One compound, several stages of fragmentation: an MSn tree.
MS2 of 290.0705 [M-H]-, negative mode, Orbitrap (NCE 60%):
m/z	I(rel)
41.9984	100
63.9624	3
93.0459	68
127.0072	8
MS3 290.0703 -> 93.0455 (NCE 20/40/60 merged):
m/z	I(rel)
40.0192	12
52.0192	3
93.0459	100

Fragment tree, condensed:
C14H13ClN3O2- -(C9H8ClNO2)-> C5H5N2-
Q: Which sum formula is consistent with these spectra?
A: C14H14ClN3O2
Q: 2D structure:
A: COc1cc(Cl)ccc1C(=O)N1CCc2nc[nH]c2C1
Q: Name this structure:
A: 5-(4-CHLORO-2-METHOXYBENZOYL)-4,5,6,7-TETRAHYDRO-1H-IMIDAZO[4,5-C]PYRIDINE
